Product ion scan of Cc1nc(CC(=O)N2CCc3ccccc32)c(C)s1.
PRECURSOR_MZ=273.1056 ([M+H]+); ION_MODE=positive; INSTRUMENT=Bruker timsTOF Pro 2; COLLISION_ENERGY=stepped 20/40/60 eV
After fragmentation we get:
126.038[1.00] 273.107[0.73] 85.012[0.46] 154.033[0.36] 120.082[0.25] 146.061[0.05] 118.066[0.02]
Collision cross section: 164.0
